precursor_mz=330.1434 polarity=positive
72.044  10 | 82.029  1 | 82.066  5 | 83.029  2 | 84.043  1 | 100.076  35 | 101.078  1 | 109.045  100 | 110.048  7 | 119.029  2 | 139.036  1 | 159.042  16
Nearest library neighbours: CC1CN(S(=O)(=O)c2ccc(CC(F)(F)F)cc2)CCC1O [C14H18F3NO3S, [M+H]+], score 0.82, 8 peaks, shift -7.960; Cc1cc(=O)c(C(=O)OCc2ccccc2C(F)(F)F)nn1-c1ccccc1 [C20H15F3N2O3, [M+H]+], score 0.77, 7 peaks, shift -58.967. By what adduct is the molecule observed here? [M+H]+. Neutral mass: 329.1351. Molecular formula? C15H18F3N3O2. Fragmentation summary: 159.042 C8H6F3+, 100.076 C5H10NO+, 82.066 C5H8N+, 72.044 C3H6NO+. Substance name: N3-ethyl-N1-(2,2,2-trifluoro-1-phenylethyl)azetidine-1,3-dicarboxamide. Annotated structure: CCNC(=O)C1CN(C(=O)NC(c2ccccc2)C(F)(F)F)C1. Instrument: Bruker timsTOF Pro 2. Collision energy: 60 eV. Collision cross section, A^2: 174.6.
